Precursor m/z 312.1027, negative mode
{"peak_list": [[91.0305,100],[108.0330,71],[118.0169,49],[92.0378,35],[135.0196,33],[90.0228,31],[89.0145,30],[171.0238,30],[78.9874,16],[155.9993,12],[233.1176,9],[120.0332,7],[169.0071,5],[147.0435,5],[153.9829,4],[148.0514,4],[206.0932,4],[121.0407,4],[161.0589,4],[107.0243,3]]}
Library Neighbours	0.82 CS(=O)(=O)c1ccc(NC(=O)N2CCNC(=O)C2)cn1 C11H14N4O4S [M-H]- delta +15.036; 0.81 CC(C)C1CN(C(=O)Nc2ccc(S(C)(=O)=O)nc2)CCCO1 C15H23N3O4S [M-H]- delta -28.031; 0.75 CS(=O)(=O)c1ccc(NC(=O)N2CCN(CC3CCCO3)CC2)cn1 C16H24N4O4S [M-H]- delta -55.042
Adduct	[M-H]-
Formula	C13H19N3O4S
Precursor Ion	C13H18N3O4S-
Fragments	118.0169 C6H2N2O-; 108.0330 C5H4N2O-; 92.0378 C5H4N2-; 91.0305 C5H3N2-; 90.0228 C5H2N2-
Name	1-(6-methanesulfonylpyridin-3-yl)-3-methyl-3-[(oxolan-3-yl)methyl]urea
Smiles	CN(CC1CCOC1)C(=O)Nc1ccc(S(C)(=O)=O)nc1
Instrument	Bruker timsTOF Pro 2
Collision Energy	60 eV
Ccs	177.8
